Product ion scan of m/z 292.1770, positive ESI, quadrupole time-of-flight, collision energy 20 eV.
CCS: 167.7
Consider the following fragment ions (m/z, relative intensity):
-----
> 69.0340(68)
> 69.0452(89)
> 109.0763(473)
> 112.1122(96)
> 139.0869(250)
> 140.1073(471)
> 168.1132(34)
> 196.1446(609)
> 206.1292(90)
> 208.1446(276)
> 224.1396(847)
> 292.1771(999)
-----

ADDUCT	[M+H]+
FORMULA	C14H21N5O2
SMILES	Cc1noc(C(NC(=O)C(C)(C)n2cccn2)C(C)C)n1
